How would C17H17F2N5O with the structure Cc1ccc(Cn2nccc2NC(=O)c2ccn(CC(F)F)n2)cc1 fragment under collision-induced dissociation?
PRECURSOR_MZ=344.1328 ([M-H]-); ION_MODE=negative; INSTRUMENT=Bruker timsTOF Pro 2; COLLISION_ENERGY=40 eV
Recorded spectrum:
over 30%: 91.030	111.036
5 to 30%: 65.015	84.026	108.021	131.042	239.063	344.133
up to 5%: 212.082
Ion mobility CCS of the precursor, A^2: 186.7
